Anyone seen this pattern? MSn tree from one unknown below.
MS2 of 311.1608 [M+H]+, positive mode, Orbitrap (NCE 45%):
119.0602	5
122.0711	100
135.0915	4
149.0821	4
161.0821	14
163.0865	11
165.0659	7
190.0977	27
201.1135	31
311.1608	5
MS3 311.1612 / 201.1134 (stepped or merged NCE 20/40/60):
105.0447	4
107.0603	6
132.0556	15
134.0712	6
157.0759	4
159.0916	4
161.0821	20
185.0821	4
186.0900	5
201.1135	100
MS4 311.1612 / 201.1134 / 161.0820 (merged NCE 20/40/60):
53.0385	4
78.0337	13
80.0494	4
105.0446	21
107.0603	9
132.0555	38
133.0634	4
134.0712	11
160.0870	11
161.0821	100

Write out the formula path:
C16H19N6O+, minus C5H6N2O gives C11H13N4+, minus C3H4 gives C8H9N4+
What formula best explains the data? C16H18N6O. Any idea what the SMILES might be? O=C(c1cc2c(nn1)CCC2)N1CCN(c2ncccn2)CC1.
